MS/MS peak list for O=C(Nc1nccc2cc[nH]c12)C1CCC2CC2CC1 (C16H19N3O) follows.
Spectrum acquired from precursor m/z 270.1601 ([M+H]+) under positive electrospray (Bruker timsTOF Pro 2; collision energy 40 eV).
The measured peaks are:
<peaks>
peak_mz 81.0710 int 24 label C6H9+
peak_mz 109.1019 int 66 label C8H13+
peak_mz 117.0456 int 190 label C7H5N2+
peak_mz 134.0721 int 999 label C7H8N3+
peak_mz 160.0514 int 49 label C8H6N3O+
</peaks>
